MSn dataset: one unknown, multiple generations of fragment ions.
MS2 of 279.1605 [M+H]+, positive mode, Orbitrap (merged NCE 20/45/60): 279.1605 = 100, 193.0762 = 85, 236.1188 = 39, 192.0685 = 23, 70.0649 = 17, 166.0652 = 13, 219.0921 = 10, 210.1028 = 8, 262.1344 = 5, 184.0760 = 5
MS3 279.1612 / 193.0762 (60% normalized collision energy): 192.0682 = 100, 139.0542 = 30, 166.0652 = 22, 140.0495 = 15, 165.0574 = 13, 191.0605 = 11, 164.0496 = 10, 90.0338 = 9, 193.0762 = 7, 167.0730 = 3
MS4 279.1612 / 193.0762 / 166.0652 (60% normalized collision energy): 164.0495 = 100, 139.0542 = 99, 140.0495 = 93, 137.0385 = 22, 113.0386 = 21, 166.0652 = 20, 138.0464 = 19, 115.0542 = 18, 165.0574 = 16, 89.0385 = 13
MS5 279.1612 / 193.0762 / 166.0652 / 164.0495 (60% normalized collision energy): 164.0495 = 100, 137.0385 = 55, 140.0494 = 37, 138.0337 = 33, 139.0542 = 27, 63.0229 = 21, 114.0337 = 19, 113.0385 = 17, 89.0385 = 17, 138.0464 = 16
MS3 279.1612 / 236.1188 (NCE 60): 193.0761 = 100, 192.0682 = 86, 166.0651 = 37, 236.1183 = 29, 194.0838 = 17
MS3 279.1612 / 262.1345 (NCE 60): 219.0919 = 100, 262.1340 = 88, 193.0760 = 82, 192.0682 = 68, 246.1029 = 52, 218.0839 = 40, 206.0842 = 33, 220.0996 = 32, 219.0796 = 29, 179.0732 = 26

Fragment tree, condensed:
C17H19N4+, minus C4H10N2 gives C13H9N2+, minus CHN gives C12H8N+, minus H2 gives C12H6N+
C17H19N4+, minus C2H5N gives C15H14N3+
C17H19N4+, minus H3N gives C17H16N3+
Q: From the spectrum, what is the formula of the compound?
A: C17H18N4
Q: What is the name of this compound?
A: DREADD agonist 21
Q: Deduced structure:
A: c1ccc2c(c1)N=C(N1CCNCC1)c1ccccc1N2
